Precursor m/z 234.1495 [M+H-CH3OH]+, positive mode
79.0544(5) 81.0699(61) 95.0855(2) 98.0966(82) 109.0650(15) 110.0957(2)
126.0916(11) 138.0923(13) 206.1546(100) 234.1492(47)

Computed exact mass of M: 265.1678. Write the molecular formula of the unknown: C15H23NO3. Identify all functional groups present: ester, amide, methoxy. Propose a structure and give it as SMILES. COC(=O)C1(CNC(=O)C2CC=CCC2)CCCC1. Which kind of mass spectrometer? Bruker timsTOF Pro 2. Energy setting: 20 eV. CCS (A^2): 152.7.
